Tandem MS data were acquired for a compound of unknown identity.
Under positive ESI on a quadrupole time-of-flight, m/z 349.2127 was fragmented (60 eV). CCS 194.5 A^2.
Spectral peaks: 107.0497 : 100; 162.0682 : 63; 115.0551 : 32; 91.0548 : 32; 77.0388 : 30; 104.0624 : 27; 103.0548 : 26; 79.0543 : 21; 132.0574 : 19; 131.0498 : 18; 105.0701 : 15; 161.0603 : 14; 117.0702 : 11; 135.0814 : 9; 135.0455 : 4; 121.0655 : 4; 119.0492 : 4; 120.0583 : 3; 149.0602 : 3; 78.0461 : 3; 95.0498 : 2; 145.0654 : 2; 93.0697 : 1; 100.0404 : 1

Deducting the [M+H]+ adduct from the precursor gives 349.2127 - 1.0073 = 348.2054 Da.
30 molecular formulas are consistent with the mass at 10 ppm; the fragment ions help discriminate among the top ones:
C19H28N2O4 +1.5 ppm, 100%
C17H25FN6O -5.6 ppm, 99%
C12H25FN8O3 +5.9 ppm, 75%
C19H29ClN4 -7.6 ppm, 98%
C15H24N8O2 +9.2 ppm, 100%
Tie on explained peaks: C19H28N2O4 vs C15H24N8O2. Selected C19H28N2O4 at +1.5 ppm, RDBE 7.
Candidate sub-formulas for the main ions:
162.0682 C10H10O2+, loss of C9H19N2O2
115.0551 C9H7+, loss of C10H22N2O4
107.0497 C7H7O+, loss of C12H22N2O3
104.0624 C8H8+, loss of C11H21N2O4
103.0548 C8H7+, loss of C11H22N2O4
91.0548 C7H7+, loss of C12H22N2O4; benzyl/tropylium
77.0388 C6H5+, loss of C13H24N2O4; phenyl
Fragment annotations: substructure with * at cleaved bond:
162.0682 *Oc1ccc(C=CC)cc1OC
115.0551 *c1ccc(C=CC)cc1*
107.0497 *c1ccc(*)c(OC)c1
The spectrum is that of N-[(tert-butylcarbamoyl)methyl]-2-[2-methoxy-4-(prop-1-en-1-yl)phenoxy]-N-methylacetamide, C19H28N2O4, SMILES C(C(=O)NC(C)(C)C)N(C)C(=O)COc1ccc(C=CC)cc1OC.
